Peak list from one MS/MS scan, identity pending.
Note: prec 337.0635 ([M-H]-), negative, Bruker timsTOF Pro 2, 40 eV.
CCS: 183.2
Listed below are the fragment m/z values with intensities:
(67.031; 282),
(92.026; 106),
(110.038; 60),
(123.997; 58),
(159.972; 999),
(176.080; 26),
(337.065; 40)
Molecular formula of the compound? C15H16Cl2N4O
Translate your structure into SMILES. c1cc(Cl)cc(Cl)c1N1CCCC(NC(=O)c2cc[nH]n2)C1
Name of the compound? N-[1-(2,4-dichlorophenyl)piperidin-3-yl]-1H-pyrazole-3-carboxamide
